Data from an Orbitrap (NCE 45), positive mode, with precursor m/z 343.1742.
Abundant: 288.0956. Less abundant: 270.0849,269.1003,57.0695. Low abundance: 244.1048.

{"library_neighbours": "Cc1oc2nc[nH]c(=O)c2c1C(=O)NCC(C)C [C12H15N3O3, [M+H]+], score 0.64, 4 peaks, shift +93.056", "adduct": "[M+H]+", "formula": "C16H21F3N4O", "fragments": "270.0849 C12H11F3N3O+; 269.1003 C12H12F3N4+; 244.1048 C11H13F3N3+; 57.0695 C4H9+", "name": "5-tert-butyl-N-(2-methylpropyl)-7-(trifluoromethyl)pyrazolo[1,5-a]pyrimidine-2-carboxamide", "smiles": "CC(C)CNC(=O)c1cc2nc(C(C)(C)C)cc(C(F)(F)F)n2n1"}
